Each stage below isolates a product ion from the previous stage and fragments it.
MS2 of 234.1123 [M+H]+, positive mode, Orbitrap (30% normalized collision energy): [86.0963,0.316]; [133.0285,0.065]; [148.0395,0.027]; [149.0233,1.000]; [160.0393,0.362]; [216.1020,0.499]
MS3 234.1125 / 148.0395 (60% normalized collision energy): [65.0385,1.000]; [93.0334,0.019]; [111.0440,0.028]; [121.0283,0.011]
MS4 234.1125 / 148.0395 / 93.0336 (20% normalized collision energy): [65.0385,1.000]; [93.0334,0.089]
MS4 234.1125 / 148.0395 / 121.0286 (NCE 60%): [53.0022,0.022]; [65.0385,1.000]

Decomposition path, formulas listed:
C13H16NO3+, minus C5H10O gives C8H6NO2+, minus C2HNO gives C6H5O+
C13H16NO3+, minus C5H10O gives C8H6NO2+, minus CHN gives C7H5O2+
- Anyone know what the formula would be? C13H15NO3
- Enter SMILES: O=C(O)c1ccccc1C(=O)N1CCCCC1
